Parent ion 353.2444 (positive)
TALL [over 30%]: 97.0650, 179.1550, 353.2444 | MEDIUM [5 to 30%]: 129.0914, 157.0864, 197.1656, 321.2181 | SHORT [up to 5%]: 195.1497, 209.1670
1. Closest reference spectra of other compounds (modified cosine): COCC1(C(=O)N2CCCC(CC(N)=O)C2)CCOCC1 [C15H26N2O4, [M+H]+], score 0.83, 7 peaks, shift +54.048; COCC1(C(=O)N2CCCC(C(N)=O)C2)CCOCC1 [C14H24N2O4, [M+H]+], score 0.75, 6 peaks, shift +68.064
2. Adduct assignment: [M+H]+
3. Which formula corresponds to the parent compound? C19H32N2O4
4. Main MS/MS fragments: 321.2181 C18H29N2O3+; 197.1656 C11H21N2O+; 179.1550 C11H19N2+; 157.0864 C8H13O3+; 129.0914 C7H13O2+; 97.0650 C6H9O+
5. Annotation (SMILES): COCC1(C(=O)N2CCC(CN3CCCCC3=O)CC2)CCOCC1
6. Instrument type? Bruker timsTOF Pro 2
7. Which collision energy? 20 eV
8. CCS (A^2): 183.4
